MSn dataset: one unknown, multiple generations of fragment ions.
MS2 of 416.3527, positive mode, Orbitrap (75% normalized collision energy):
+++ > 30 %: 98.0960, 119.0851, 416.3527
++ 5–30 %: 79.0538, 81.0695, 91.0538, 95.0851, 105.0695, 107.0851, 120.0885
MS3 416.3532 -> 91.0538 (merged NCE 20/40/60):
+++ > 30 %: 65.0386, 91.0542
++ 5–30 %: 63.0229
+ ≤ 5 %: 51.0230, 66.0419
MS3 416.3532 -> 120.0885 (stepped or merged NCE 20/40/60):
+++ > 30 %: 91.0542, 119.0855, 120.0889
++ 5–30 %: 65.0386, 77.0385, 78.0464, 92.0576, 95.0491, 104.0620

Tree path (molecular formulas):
C27H46NO2+ -(C20H39NO2)-> C7H7+
Question: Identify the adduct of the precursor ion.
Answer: [M+H]+
Question: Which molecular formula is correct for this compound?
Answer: C27H45NO2
Question: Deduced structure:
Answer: CC1CCC2C(C)C3CCC4C(CC5C4CC(O)C4CC(O)CCC45C)C3CN2C1
Question: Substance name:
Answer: Hupehenine
